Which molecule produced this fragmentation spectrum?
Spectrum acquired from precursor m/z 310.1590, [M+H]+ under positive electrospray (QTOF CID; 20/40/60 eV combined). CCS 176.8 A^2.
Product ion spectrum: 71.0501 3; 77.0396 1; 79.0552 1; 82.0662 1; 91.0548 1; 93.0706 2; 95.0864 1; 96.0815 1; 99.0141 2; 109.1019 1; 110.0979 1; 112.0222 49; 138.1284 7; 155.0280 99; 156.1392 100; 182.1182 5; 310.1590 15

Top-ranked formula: C15H23N3O2S
Known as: 4-(oxolan-2-yl)-N-[2-(1,3-thiazol-2-yl)ethyl]piperidine-1-carboxamide
Elucidated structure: c1cnc(CCNC(=O)N2CCC(C3CCCO3)CC2)s1
